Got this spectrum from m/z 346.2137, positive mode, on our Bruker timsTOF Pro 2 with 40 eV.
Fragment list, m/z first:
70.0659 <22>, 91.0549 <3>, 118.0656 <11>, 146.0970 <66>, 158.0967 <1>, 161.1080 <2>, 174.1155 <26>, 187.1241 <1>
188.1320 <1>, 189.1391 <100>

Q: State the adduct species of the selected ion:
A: [M+H]+
Q: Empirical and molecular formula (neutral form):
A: C19H27N3O3
Q: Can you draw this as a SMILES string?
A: Cc1cccc(N2CCN(CCC(=O)N3CCCC3C(=O)O)CC2)c1
